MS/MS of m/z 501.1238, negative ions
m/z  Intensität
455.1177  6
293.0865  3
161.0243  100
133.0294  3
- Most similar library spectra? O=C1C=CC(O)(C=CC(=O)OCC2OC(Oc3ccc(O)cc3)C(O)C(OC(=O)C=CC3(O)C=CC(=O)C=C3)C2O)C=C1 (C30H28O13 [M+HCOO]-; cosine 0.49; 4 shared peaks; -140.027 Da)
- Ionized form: [M+HCOO]-
- Neutral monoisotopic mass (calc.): 456.1268
- Provide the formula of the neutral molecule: C20H24O12
- Biosynthetic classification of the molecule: Shikimates and Phenylpropanoids > Coumarins
- Candidate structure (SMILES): O=c1ccc2ccc(OC3OC(COC4OCC(O)(CO)C4O)C(O)C(O)C3O)cc2o1
- Exam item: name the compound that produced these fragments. apiosylskimmin
- Instrument: Orbitrap ID-X
- Which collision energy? stepped or merged NCE 15/20/60
